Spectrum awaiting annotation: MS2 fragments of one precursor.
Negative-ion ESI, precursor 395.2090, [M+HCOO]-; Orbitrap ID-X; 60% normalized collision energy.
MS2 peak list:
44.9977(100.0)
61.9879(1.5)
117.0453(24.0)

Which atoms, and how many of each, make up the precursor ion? C22H27N4O3-. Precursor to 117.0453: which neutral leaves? C15H22N2O3. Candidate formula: C21H26N4O. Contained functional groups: amide; primary amine; benzene ring; imidazole. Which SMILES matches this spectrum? CC(C)(C)C(N)C(=O)NCc1cccc(Cn2cnc3ccccc32)c1.
